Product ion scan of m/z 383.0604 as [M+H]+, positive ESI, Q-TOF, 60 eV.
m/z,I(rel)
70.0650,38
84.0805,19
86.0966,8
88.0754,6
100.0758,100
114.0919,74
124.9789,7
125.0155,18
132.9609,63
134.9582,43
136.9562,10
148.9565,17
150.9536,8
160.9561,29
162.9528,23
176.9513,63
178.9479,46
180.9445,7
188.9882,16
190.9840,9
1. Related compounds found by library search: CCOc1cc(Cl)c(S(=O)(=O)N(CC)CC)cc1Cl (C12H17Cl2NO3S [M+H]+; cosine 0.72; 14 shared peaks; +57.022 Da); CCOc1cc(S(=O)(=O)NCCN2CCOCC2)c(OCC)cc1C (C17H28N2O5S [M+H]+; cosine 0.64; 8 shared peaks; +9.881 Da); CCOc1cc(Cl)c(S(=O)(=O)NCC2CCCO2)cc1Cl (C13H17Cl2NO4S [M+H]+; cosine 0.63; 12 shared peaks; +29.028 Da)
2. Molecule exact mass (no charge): 382.0521
3. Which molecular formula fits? C14H20Cl2N2O4S
4. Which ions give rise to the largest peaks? 160.9561 C6H3Cl2O+, 132.9609 C5H3Cl2+, 114.0919 C6H12NO+, 100.0758 C5H10NO+, 70.0650 C4H8N+
5. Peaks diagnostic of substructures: 125.0155 = chlorobenzyl; 100.0758 = methylene-morpholinium
6. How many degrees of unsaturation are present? 5
7. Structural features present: tertiary amine; sulfonamide; benzene ring; morpholine; aryl chloride
8. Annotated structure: CCOc1cc(Cl)c(S(=O)(=O)NCCN2CCOCC2)cc1Cl
